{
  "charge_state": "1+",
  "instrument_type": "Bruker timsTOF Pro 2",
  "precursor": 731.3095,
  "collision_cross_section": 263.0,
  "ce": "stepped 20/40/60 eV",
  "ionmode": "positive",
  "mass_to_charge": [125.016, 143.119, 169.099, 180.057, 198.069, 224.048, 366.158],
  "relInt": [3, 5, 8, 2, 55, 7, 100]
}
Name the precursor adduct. [2M+H]+. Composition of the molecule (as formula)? C18H24ClN3O3. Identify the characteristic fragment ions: 125.016 = chlorobenzyl. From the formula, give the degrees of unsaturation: 8. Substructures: amide, alcohol, urea, benzene ring, piperidine, pyrrolidine, aryl chloride. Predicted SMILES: CC(=O)N1CCC(NC(=O)N2CCC(O)C2c2ccc(Cl)cc2)CC1. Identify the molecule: rac-(2R,3R)-N-(1-acetylpiperidin-4-yl)-2-(4-chlorophenyl)-3-hydroxypyrrolidine-1-carboxamide.
